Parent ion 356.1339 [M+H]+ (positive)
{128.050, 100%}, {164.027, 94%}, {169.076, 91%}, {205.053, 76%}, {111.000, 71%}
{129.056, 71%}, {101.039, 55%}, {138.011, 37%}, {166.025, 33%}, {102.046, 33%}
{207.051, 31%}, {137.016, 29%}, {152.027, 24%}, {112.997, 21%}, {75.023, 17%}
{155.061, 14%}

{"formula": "C17H20ClF2N3O", "smiles": "Cc1nn(-c2ccccc2Cl)cc1CN1CCC(O)(C(F)F)CC1", "name": "1-{[1-(2-chlorophenyl)-3-methyl-1H-pyrazol-4-yl]methyl}-4-(difluoromethyl)piperidin-4-ol", "instrument": "Bruker timsTOF Pro 2", "collision_energy": "60 eV", "ccs": "183.8"}
